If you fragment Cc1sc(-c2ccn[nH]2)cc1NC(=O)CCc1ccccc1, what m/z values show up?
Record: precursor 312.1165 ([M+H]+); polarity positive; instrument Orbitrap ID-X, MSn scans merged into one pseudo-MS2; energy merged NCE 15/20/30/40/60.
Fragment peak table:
No.,m/z,相対強度
1,91.0540,10
2,105.0695,23
3,117.0571,15
4,146.0711,42
5,147.0788,54
6,180.0589,100
7,294.1061,8
8,312.1165,18
